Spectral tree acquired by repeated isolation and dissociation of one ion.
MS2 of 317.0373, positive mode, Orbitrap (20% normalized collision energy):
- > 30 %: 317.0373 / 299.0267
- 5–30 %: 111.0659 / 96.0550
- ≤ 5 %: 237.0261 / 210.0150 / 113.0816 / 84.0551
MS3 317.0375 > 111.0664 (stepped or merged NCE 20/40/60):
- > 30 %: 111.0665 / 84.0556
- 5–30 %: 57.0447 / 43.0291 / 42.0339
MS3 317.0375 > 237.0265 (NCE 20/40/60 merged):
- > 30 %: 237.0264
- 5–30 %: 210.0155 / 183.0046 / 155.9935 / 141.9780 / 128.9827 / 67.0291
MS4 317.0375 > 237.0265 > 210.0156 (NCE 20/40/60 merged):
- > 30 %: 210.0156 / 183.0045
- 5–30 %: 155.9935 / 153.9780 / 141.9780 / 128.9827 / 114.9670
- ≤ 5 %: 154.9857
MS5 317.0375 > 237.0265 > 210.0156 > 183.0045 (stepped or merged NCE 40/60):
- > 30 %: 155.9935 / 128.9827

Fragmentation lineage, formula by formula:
C10H13N4O4S2+ -(C6H6O4S2)-> C4H7N4+
C10H13N4O4S2+ -(CH4O4)-> C9H9N4S2+ -(CHN)-> C8H8N3S2+ -(CHN)-> C7H7N2S2+
adduct	[M+H]+
formula	C10H12N4O4S2
smiles	Cc1csc(C(=O)O)c1S(=O)(=O)NCc1nncn1C
